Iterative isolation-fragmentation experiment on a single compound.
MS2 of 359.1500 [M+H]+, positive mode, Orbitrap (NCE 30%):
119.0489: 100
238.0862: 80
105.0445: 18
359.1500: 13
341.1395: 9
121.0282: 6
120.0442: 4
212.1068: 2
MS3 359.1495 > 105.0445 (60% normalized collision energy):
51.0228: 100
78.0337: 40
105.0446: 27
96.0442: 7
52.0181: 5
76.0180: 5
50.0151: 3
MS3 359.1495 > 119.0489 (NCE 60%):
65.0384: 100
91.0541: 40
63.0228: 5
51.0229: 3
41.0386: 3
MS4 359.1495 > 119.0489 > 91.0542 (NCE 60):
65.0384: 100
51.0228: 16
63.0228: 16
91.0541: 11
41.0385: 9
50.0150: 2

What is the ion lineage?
C21H19N4O2+ -(C15H14N2O2)-> C6H5N2+
C21H19N4O2+ -(C13H12N4O)-> C8H7O+ -(CO)-> C7H7+
{"formula": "C21H18N4O2", "smiles": "c1(C=NNC(=O)c2ccc(NC(=O)c3cccc(C)c3)cc2)cccnc1"}
